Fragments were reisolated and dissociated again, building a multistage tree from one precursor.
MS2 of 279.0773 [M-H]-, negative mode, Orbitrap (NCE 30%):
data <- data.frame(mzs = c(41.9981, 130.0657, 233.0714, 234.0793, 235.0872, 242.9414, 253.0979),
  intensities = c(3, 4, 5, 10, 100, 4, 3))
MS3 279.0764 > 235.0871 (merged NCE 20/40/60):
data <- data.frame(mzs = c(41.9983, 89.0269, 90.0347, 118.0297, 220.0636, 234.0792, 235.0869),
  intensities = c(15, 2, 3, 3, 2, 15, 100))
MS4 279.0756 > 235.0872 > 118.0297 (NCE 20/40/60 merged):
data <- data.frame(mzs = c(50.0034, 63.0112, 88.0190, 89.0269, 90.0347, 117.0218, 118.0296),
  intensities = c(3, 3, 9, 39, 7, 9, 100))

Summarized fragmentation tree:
C16H11N2O3- -(CO2)-> C15H11N2O-
Suggest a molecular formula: C16H12N2O3
Tentative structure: Cc1ccc(-c2noc(-c3ccc(C(=O)O)cc3)n2)cc1
